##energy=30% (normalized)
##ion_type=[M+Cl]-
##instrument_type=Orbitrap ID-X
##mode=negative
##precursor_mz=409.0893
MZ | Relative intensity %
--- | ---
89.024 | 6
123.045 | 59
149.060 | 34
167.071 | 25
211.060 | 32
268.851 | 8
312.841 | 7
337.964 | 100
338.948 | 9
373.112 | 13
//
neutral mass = 374.1213
formula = C16H22O10
